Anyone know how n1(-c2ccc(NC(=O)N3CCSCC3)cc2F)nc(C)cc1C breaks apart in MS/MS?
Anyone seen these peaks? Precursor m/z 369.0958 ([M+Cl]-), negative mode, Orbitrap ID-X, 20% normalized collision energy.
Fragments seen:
tall, 30-100% at m/z 333.1192 [C16H18FN4OS-].
medium, 5-30% at m/z 102.0379 [C4H8NS-], 204.0940 [C11H11FN3-].
short, 0-5% at m/z 273.1153 [C14H14FN4O-].
